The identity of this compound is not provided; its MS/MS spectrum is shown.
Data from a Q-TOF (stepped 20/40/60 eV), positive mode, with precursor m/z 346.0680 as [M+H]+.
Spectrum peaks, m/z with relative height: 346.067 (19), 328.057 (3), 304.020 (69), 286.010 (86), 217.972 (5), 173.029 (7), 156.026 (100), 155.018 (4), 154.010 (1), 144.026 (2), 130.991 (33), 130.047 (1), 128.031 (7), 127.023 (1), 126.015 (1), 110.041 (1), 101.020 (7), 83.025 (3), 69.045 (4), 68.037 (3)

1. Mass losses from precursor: C3H6 (propene) to 304.020
2. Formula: C13H13F2N3O4S
3. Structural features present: carboxylic acid, aniline nitrogen, sulfonamide, benzene ring, pyrazole, aryl fluoride
4. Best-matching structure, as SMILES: CC(C)n1cc(S(=O)(=O)Nc2cc(F)c(C(=O)O)c(F)c2)cn1
